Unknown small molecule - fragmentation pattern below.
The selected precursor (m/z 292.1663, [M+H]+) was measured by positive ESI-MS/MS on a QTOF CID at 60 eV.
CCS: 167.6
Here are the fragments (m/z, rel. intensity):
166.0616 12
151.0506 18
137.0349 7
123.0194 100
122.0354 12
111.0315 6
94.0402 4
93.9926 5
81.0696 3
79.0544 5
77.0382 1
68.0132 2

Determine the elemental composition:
C15H21N3O3
Groups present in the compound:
amide; morpholine; pyrazole
Connectivity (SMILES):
C1CCCC12COCCN2C(=O)c1cnn2c1OCCC2
